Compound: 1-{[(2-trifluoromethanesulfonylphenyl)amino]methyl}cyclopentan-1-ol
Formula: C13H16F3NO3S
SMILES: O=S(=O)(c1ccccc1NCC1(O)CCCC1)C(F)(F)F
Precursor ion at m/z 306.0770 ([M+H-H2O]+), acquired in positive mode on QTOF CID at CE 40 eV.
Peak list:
77.039	6	C6H5+
78.047	4	C6H6+
79.055	24	C6H7+
81.070	37	C6H9+
93.058	11
104.050	41	C7H6N+
105.058	62	C7H7N+
115.055	3
117.058	10
130.066	27	C9H8N+
132.081	100	C9H10N+
144.081	29	C10H10N+
145.088	15	C10H11N+
158.097	8	C11H12N+
172.112	31	C12H14N+
238.015	42	C8H7F3NO2S+
CCS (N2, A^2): 159.2
